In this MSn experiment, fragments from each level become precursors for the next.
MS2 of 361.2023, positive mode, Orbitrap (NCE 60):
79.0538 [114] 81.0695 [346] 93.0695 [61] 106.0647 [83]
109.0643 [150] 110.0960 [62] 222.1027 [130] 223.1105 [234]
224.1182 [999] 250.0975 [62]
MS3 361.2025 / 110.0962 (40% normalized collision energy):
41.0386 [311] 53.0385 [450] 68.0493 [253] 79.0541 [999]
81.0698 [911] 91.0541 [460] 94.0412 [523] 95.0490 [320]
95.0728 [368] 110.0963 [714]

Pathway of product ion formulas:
C22H25N4O+, minus C15H13N3O gives C7H12N+
- Adduct: [M+H]+
- Identify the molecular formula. C22H24N4O
- Suggested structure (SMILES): C1C(C(=O)Nc2ccc(-c3cn4cccc(C)c4n3)cc2)C12CCNCC2
